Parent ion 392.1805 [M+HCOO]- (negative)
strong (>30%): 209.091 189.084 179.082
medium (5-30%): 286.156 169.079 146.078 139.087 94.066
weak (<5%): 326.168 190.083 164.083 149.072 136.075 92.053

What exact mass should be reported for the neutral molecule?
347.1821
Formula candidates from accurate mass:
C16H24F3N3O2 (+0.7 ppm), C14H29N5OS2 (+2.7 ppm), C12H26N7O3P (-3.4 ppm), C13H25N5O6 (+5.2 ppm), C11H25N9O2S (-8.3 ppm); 35 CHNOPSFCl formulas within 10 ppm
Which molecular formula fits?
C16H24F3N3O2
Fragmentation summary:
209.091 C8H12F3N2O-; 189.084 C8H11F2N2O-; 179.082 C9H11N2O2-
double_bond_equivalents:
5
Title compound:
rac-3-[(3aR,7aS)-2-oxo-octahydro-1H-indol-3a-yl]-1-(1-cyclopentyl-2,2,2-trifluoroethyl)urea
Connectivity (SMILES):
C(F)(F)(F)C(NC(=O)NC12CCCCC1NC(=O)C2)C1CCCC1
Which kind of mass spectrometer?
Bruker timsTOF Pro 2
CE:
40 eV
CCS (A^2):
186.4
